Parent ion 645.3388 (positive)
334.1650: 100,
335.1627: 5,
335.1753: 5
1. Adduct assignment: [2M+Na]+
2. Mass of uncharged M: 311.1746
3. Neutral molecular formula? C17H21N5O
4. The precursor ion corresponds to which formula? C34H42N10NaO2+
5. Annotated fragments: 334.1650 C17H21N5NaO+
6. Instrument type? Bruker timsTOF Pro 2
7. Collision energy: 20 eV
8. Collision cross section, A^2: 267.0
